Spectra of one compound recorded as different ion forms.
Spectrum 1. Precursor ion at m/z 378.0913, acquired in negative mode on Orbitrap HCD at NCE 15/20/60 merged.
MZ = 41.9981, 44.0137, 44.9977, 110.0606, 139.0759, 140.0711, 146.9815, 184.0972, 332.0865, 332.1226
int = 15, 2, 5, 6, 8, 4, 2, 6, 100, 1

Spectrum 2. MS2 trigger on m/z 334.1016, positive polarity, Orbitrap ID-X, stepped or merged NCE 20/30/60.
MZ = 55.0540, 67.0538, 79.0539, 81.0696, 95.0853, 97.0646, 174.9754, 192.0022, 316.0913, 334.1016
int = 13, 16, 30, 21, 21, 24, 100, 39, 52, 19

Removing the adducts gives 333.0931 from 378.0913 as [M+HCOO]-, 333.0943 from 334.1016 as [M+H]+.
- Which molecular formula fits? C15H18ClF2NO3
- Which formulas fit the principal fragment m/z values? from the [M+HCOO]- precursor, 332.0865 C15H17ClF2NO3-, 184.0972 C9H14NO3-, 139.0759 C8H11O2-, 110.0606 C6H8NO-, 41.9981 CNO-
- Structure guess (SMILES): O=C(NC(CCO)C1CCOCC1)c1cc(F)c(F)cc1Cl
